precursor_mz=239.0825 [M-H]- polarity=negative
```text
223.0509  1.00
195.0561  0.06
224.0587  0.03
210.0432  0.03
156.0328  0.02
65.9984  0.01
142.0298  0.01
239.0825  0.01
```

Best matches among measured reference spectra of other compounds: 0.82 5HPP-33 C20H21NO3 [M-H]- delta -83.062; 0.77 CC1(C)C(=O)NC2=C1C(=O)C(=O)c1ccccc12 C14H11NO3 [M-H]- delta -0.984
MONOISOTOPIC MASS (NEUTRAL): 240.0899
Molecular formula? C14H12N2O2
Fragment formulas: 224.0587 C13H8N2O2-; 223.0509 C13H7N2O2-; 195.0561 C12H7N2O-
What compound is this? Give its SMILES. CC(C)c1nc2c([nH]1)C(=O)C(=O)c1ccccc1-2
MS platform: Orbitrap ID-X
Energy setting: NCE 60
